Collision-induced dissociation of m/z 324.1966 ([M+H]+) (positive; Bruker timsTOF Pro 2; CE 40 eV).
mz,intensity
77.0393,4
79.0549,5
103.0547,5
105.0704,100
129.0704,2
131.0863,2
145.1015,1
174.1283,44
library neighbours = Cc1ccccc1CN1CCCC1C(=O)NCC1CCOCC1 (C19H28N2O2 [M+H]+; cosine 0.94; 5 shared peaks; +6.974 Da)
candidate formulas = C14H25N7S (+0.3 ppm), C16H28F3NS (-0.4 ppm), C21H25NO2 (+2.5 ppm), C15H27F2NO4 (-4.6 ppm); 21 CHNOPSFCl formulas within 10 ppm
formula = C21H25NO2
precursor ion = C21H26NO2+
diagnostic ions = 77.0393 = phenyl
smiles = CC(C(=O)N1CCC(c2ccccc2CO)CC1)c1ccccc1
